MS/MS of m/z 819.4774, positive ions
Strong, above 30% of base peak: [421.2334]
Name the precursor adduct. [2M+Na]+. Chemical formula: C21H30N6O2. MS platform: Bruker timsTOF Pro 2. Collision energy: 20/40/60 eV combined. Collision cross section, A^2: 281.5.
